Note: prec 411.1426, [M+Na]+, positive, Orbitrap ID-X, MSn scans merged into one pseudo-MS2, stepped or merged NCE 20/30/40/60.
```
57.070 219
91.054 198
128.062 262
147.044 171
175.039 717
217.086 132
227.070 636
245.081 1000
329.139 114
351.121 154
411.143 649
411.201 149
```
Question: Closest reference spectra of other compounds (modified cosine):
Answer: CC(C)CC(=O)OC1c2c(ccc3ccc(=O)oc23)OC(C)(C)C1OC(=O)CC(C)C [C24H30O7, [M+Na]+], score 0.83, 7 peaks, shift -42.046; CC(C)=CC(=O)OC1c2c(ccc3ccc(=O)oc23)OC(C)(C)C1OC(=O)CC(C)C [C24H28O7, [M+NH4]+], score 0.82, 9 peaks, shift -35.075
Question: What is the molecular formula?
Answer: C21H24O7
Question: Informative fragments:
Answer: 91.054 = benzyl/tropylium, 57.070 = butyl cation
Question: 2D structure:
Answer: CCC(C)C(=O)OC1C(OC(C)=O)c2c(ccc3ccc(=O)oc23)OC1(C)C
Question: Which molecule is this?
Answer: Visnadine
Question: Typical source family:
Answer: Apiaceae
